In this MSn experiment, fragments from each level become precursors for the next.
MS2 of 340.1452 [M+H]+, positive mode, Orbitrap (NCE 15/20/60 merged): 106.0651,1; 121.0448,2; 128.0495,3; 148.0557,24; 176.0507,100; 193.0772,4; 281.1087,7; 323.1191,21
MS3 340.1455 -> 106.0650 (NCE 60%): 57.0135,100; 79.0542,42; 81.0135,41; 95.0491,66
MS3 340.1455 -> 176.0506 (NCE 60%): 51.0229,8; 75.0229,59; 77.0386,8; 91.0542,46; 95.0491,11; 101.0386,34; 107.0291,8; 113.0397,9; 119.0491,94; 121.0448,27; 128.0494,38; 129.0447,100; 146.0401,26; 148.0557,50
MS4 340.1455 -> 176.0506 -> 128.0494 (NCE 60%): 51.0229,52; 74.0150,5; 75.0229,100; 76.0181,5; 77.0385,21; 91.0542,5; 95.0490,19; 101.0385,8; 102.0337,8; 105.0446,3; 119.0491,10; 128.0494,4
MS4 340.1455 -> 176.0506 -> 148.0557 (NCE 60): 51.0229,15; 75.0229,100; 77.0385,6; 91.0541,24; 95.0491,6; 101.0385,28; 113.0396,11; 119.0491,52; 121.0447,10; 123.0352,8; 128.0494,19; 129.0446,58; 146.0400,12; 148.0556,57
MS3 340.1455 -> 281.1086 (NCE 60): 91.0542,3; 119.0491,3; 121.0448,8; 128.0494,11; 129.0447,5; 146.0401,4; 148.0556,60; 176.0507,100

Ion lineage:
C19H19FN3O2+ -(C12H11FN2O2)-> C7H8N+
C19H19FN3O2+ -(C9H12N2O)-> C10H7FNO+ -(CHFO)-> C9H6N+
C19H19FN3O2+ -(C9H12N2O)-> C10H7FNO+ -(CO)-> C9H7FN+
C19H19FN3O2+ -(C2H5NO)-> C17H14FN2O+
{"formula": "C19H18FN3O2", "smiles": "Cn1cc(C(=O)NC(CC(N)=O)c2ccccc2)c2cc(F)ccc21"}
